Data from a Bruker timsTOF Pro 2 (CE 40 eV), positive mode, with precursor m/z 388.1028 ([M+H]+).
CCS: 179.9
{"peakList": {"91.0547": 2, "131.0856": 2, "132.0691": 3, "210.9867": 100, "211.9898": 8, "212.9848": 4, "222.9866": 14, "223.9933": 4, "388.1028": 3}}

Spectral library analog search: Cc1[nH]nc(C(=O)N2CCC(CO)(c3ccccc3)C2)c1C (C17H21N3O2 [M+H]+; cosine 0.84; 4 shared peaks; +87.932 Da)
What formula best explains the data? C19H22BrN3O
Label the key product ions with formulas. 222.9866 C9H8BrN2+, 210.9867 C8H8BrN2+
Total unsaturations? 10
Which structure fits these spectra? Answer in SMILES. Cc1cc(Br)cn2c(CNCC(C)(CO)c3ccccc3)cnc12
